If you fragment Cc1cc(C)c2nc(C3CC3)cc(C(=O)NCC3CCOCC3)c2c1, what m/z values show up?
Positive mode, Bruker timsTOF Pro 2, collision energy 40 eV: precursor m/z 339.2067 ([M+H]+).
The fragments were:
peak_mz;intensity
339.2077;1.000
311.2120;0.026
241.1345;0.203
226.1251;0.024
224.1079;0.097
214.1231;0.083
198.1282;0.209
197.1201;0.181
196.1129;0.178
183.1045;0.022
181.0892;0.043
156.0815;0.021
Collision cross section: 191.9
